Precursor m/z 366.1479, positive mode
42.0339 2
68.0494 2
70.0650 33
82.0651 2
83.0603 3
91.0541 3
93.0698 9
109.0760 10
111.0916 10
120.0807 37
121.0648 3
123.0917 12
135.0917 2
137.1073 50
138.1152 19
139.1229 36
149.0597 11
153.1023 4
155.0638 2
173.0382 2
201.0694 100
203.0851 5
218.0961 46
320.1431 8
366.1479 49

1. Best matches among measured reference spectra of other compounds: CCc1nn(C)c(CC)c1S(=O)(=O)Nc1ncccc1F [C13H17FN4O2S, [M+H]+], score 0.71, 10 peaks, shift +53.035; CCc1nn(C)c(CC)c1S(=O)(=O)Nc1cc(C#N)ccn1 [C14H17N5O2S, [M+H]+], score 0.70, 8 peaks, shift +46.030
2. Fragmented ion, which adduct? [M+H]+
3. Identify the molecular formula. C17H23N3O4S
4. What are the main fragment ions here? 201.0694 C8H13N2O2S+; 139.1229 C8H15N2+; 138.1152 C8H14N2+; 137.1073 C8H13N2+; 120.0807 C8H10N+
5. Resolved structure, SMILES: CCc1nn(C)c(CC)c1S(=O)(=O)NC(C(=O)O)c1cccc(C)c1
6. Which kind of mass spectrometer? Orbitrap ID-X
7. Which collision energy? NCE 20/30/60 merged
